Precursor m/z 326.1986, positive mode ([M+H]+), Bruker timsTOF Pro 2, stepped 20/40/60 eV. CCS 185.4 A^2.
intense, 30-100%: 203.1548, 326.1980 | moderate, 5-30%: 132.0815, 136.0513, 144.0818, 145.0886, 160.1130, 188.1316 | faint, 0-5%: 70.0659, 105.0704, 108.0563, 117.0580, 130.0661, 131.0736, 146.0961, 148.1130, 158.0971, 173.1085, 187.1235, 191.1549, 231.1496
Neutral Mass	325.1903
Precursor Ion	C18H24N5O+
Fragments	203.1548 C13H19N2+, 191.1549 C12H19N2+, 188.1316 C12H16N2+, 160.1130 C11H14N+, 145.0886 C10H11N+, 144.0818 C10H10N+, 136.0513 C6H6N3O+, 132.0815 C9H10N+
Formula	C18H23N5O
Rdbe	10
Groups	amide, tertiary amine, aniline nitrogen, benzene ring, piperazine
Smiles	Cc1ccc(C)c(N2CCN(CC(=O)Nc3cnccn3)CC2)c1
